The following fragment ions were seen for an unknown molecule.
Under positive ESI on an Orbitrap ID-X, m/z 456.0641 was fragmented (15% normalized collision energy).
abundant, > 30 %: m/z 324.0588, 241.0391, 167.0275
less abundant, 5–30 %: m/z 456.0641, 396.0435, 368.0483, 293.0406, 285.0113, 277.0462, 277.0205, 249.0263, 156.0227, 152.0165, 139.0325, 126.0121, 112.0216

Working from [M+H]+: M = 456.0641 - 1.0073 = 455.0568 Da.
Candidates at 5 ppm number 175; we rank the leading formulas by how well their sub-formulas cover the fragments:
C16H17N5O7S2 -0.3 ppm, 100%
C12H19ClF4N5O3PS -0.6 ppm, 100%
C14H11F2N9O5S -0.8 ppm, 100%
C10H15F5N7O4PS +0.9 ppm, 100%
C12H13F4N9O2S2 -0.3 ppm, 97%
Tied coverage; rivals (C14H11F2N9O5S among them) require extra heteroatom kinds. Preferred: C16H17N5O7S2, -0.3 ppm, RDBE 11.
Diagnostic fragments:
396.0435 C14H14N5O5S2+, loss of acetic acid (C2H4O2)
324.0588 C12H14N5O2S2+, loss of C4H4O5
241.0391 C8H9N4O3S+, loss of C8H9NO4S
167.0275 C7H7N2OS+, loss of C9H11N3O6S
156.0227 C5H6N3OS+, loss of C11H12N2O6S
Taken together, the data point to cefotaxime (C16H17N5O7S2; CC(=O)OCC1=C(C(=O)O)N2C(=O)C(NC(=O)C(=NOC)c3csc(N)n3)C2SC1).
Which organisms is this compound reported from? Melodinus khasianus, Melodinus cochinchinensis
